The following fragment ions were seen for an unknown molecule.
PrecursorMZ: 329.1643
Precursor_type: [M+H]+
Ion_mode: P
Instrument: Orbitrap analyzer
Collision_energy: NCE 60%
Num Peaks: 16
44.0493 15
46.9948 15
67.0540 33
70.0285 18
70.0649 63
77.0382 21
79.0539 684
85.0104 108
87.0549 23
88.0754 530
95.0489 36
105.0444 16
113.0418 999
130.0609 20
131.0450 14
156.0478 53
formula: C14H24N4O3S
smiles: C1COCCN1C1(CNC(=O)N2CCNC2=O)CCSCC1
